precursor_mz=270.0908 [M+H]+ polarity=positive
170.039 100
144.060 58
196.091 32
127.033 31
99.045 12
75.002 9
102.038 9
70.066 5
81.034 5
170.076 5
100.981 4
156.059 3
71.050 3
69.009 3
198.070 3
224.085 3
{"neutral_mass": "269.0834", "candidate_formulas": "C11H15N3O3S (+0.4 ppm), C9H17F2N3S2 (+1.2 ppm), C7H17ClN5O2P (+10.0 ppm); 29 CHNOPSFCl formulas within 10 ppm", "formula": "C11H15N3O3S", "precursor_ion": "C11H16N3O3S+", "fragments": "196.091 C9H14N3S+; 170.076 C7H12N3S+; 170.039 C6H8N3OS+; 144.060 C5H10N3S+; 127.033 C5H7N2S+; 99.045 C5H7O2+; 81.034 C5H5O+; 70.066 C4H8N+", "smiles": "CCCc1nnc(NC(=O)C2CCC2C(=O)O)s1", "instrument": "Bruker timsTOF Pro 2", "collision_energy": "40 eV", "ccs": "160.9"}
